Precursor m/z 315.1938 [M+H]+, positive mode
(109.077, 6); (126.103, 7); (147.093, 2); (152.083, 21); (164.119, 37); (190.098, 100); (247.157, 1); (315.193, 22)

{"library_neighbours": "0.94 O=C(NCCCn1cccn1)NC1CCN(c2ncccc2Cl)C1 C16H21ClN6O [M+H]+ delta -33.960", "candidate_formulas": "C16H22N6O (+3.2 ppm), C13H28F2N2O2S (+8.2 ppm), C17H27FO4 (-9.0 ppm), C18H31ClS (+9.6 ppm); 22 CHNOPSFCl formulas within 10 ppm", "formula": "C16H22N6O", "fragments": "190.098 C10H12N3O+, 164.119 C9H14N3+, 152.083 C7H10N3O+, 126.103 C6H12N3+, 109.077 C6H9N2+", "smiles": "O=C(NCCCn1cccn1)NC1CCN(c2ccccn2)C1", "name": "3-[3-(1H-pyrazol-1-yl)propyl]-1-[1-(pyridin-2-yl)pyrrolidin-3-yl]urea", "instrument": "Bruker timsTOF Pro 2", "collision_energy": "20 eV", "ccs": "168.6"}
